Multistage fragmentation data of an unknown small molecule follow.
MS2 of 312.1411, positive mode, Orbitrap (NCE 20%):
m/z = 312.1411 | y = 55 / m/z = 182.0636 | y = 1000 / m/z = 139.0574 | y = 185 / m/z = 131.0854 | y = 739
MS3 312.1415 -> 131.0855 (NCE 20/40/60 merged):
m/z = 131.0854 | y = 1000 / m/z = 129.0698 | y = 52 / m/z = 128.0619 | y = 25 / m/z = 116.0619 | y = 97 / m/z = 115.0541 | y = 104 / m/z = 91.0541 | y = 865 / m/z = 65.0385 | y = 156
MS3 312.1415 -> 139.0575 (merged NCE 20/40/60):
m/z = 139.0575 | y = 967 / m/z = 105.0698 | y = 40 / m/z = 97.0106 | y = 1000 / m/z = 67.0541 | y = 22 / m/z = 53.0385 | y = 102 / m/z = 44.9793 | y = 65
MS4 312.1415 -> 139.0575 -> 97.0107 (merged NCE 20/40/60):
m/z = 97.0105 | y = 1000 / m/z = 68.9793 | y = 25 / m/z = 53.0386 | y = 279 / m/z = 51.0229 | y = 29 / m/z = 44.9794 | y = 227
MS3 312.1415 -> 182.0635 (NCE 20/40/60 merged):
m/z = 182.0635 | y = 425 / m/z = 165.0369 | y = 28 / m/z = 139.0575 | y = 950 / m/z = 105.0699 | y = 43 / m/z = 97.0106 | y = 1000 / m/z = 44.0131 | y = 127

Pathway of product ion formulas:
C19H22NOS+ -(C9H11NOS)-> C10H11+
C19H22NOS+ -(C11H11NO)-> C8H11S+ -(C3H6)-> C5H5S+
C19H22NOS+ -(C10H10)-> C9H12NOS+
{"adduct": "[M+H]+", "formula": "C19H21NOS", "smiles": "O=C(NC1CCCc2ccccc21)c1csc2c1CCCC2"}
